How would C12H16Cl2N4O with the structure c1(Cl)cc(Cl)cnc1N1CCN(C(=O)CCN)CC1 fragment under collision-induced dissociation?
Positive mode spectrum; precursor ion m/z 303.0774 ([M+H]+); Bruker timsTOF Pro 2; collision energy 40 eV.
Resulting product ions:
+++ [above 30% of base peak]	188.999
++ [5-30%]	258.020,232.041,216.010,215.014
+ [below 5%]	286.051,186.983,145.957
CCS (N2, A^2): 173.9
